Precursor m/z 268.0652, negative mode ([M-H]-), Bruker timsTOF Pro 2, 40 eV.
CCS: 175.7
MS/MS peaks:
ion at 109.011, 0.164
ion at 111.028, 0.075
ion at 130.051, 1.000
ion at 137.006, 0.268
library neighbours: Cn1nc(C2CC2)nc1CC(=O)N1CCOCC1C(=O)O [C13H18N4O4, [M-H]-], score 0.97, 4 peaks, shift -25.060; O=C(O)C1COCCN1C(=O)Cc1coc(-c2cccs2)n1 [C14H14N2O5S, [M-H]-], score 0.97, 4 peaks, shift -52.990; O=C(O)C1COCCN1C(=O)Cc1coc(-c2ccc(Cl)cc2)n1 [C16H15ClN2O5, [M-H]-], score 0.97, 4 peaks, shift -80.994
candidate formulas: C10H9F2N5O2 (+0.2 ppm), C12H15NO4S (+1.1 ppm), C7H10F3N5O3 (-4.1 ppm), C9H13F2NO6 (+5.1 ppm); 23 CHNOPSFCl formulas within 10 ppm
formula: C12H15NO4S
fragments: 137.006 C7H5OS-, 130.051 C5H8NO3-, 109.011 C6H5S-
rdbe: 6
smiles: Cc1ccc(CC(=O)N2CCOCC2C(=O)O)s1
name: 4-[2-(5-methylthiophen-2-yl)acetyl]morpholine-3-carboxylic acid
